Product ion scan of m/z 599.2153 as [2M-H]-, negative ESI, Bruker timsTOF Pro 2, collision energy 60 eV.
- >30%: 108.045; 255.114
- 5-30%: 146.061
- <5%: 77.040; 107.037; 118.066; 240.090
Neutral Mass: 300.1110
Formula: C16H16N2O4
Fragments: 255.114 C15H15N2O2-; 146.061 C9H8NO-; 118.066 C8H8N-; 108.045 C6H6NO-
Name: 2-[(1-methyl-6-oxo-1,6-dihydropyridin-3-yl)formamido]-2-phenylpropanoic acid
Smiles: Cn1cc(C(=O)NC(C)(C(=O)O)c2ccccc2)ccc1=O
